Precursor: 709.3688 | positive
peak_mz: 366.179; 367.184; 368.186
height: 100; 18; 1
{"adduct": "[2M+Na]+", "formula": "C19H25N3O3", "fragments": "366.179 C19H25N3NaO3+", "instrument": "Bruker timsTOF Pro 2", "collision_energy": "40 eV", "ccs": "261.3"}
